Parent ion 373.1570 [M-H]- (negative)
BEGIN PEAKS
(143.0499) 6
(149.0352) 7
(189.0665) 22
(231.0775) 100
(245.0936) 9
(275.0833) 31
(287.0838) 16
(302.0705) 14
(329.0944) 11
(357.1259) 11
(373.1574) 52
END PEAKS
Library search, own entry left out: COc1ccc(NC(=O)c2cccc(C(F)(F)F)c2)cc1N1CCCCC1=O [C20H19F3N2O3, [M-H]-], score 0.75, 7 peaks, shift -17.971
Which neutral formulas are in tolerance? C14H31ClN2O5S (+0.1 ppm), C10H21F3N8O4 (+1.3 ppm), C13H20F6N6 (-2.9 ppm), C23H22N2O3 (+3.3 ppm); 47 CHNOPSFCl formulas within 5 ppm
Q: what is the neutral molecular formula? C23H22N2O3
MS2 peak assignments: 287.0838 C18H11N2O2-; 275.0833 C17H11N2O2-; 231.0775 C12H11N2O3-
Translate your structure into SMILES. COc1cc(NC(=O)c2cccc3ccccc23)ccc1N1CCCCC1=O
Instrument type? Orbitrap ID-X
Energy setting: 45% (normalized)
